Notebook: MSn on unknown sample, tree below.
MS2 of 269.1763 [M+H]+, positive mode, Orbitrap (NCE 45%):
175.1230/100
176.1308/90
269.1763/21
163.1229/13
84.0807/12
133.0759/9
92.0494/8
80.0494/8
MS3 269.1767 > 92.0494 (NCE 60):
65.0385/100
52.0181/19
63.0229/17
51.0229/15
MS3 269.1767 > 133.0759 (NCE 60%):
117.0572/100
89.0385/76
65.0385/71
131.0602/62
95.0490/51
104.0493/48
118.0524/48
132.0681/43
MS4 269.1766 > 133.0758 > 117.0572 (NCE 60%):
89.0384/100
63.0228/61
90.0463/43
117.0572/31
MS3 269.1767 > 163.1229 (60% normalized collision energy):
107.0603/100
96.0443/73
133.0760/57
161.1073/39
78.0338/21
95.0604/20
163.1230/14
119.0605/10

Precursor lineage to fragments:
C16H21N4+ -(C10H15N3)-> C6H6N+
C16H21N4+ -(C8H12N2)-> C8H9N2+ -(H2N)-> C8H7N+
C16H21N4+ -(C6H6N2)-> C10H15N2+
Q: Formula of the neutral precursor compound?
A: C16H20N4
Q: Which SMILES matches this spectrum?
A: c1ccc(NCc2ccnc(N3CCCCC3)c2)nc1
Q: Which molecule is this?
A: N-{[2-(piperidin-1-yl)pyridin-4-yl]methyl}pyridin-2-amine
